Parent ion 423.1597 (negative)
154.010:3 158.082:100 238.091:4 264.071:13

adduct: [M-H]-
candidate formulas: C20H28N2O6S (+0.4 ppm), C20H34ClFO2S2 (-0.7 ppm), C23H33ClOS2 (+2.0 ppm), C17H30ClFN4O3S (-9.8 ppm); 179 CHNOPSFCl formulas within 10 ppm
formula: C20H28N2O6S
fragments: 264.071 C13H14NO3S-, 238.091 C12H16NO2S-, 158.082 C7H12NO3-
smiles: O=C(O)CC1(NC(=O)Cc2ccc(S(=O)(=O)N3CCCCC3)cc2)CCOCC1
instrument: Bruker timsTOF Pro 2
collision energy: 40 eV
ccs: 193.4
